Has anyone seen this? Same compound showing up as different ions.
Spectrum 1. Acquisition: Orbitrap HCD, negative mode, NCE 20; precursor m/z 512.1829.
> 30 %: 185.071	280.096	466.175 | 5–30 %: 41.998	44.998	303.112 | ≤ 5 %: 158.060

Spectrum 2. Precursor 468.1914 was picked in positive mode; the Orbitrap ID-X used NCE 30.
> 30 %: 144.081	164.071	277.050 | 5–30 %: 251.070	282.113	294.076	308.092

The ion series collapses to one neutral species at 467.1847 from 512.1829 as [M+HCOO]-; 467.1841 from 468.1914 as [M+H]+.
Q: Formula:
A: C28H25N3O4
Q: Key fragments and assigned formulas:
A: from the [M+H]+ precursor, 308.092 C18H14NO4+, 277.050 C17H9O4+, 251.070 C16H11O3+, 164.071 C9H10NO2+, 144.081 C10H10N+
Q: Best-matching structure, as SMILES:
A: CN1C(=O)c2ccccc2C(C(=O)NCCc2c[nH]c3ccccc23)C1c1ccc2c(c1)OCO2
